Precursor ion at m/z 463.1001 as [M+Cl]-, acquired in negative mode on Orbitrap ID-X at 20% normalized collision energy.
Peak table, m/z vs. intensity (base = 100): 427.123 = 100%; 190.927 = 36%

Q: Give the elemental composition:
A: C24H20N4O2S
Q: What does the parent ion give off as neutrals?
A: ClH (hydrogen chloride) to 427.123
Q: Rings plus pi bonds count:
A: 17
Q: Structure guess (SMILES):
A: CC(=O)Nc1ccc(C(=O)CSc2nnc(-c3ccccc3)n2-c2ccccc2)cc1
